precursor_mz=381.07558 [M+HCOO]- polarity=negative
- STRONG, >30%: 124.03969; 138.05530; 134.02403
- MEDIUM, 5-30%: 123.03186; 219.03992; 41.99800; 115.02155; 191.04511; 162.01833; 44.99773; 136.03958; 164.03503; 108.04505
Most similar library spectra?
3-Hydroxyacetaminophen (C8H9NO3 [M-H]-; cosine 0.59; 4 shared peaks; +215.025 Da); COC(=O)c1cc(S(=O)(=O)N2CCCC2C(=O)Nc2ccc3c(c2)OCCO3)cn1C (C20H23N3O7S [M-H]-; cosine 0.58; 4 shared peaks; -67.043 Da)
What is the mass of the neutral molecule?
336.0780
Anyone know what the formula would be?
C15H16N2O5S
What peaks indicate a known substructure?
41.99800 = cyanate
Give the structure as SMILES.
c1cc(NC(=O)CN2C(=O)C(C)SC(C)C2=O)cc2c1OCO2
Which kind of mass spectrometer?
Orbitrap ID-X
Energy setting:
NCE 60
